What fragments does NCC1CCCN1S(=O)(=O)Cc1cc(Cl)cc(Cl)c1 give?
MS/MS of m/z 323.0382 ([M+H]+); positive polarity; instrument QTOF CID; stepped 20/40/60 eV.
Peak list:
m/z 158.9765   999 C7H5Cl2+ | 118.0325   365 C4H8NOS+ | 323.0386   215 C12H17Cl2N2O2S+ | 242.0502   181 | 123.0000   124 C7H4Cl+ | 124.0075   56 C7H5Cl+ | 306.0123   53 C12H14Cl2NO2S+ | 84.0812   53 C5H10N+ | 147.0590   42 C5H11N2OS+ | 89.0390   42 C7H5+ | 99.0002   27 | 132.9610   26 | 70.0657   23 C4H8N+
